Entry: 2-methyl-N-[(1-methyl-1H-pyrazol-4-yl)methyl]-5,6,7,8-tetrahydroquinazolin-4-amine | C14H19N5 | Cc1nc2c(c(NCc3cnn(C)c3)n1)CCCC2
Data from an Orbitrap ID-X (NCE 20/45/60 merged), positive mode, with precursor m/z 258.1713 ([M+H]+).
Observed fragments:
42.0339 <3> 54.0338 <6> 95.0603 <100>(C5H7N2+) 164.1185 <22>(C9H14N3+) 176.1184 <2>(C10H14N3+) 258.1713 <81>(C14H20N5+)
